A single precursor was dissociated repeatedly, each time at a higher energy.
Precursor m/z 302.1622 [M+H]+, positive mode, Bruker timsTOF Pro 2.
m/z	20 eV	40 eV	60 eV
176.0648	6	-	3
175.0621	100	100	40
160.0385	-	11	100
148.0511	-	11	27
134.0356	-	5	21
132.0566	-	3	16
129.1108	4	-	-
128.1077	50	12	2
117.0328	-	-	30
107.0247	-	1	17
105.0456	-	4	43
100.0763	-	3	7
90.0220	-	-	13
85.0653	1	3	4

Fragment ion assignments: 175.0621 C8H7N4O+, 132.0566 C7H6N3+, 128.1077 C7H14NO+, 105.0456 C6H5N2+, 90.0220 C5H2N2+. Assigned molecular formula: C15H19N5O2. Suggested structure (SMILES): Cc1cc2nccc(NC(=O)N3CCOCC4(CC4)C3)n2n1.
